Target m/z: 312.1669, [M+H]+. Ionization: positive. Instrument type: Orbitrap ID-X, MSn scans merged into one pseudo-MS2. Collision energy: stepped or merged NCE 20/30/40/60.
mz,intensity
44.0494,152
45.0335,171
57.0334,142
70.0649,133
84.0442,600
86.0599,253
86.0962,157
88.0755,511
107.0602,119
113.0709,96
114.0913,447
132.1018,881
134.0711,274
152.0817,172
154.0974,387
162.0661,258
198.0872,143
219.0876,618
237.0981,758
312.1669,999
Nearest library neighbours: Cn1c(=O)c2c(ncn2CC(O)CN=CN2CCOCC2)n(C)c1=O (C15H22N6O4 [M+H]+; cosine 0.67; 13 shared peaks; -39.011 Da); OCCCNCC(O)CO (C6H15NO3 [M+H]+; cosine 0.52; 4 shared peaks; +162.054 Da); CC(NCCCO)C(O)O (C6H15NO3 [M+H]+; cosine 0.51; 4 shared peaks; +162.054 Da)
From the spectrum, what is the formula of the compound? C13H21N5O4
Mass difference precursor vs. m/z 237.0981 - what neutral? C3H9NO
Is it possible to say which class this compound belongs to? Purines and purine derivatives
Identify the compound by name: Xanthinol
Report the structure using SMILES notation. CN(CCO)CC(O)Cn1cnc2c1c(=O)n(C)c(=O)n2C
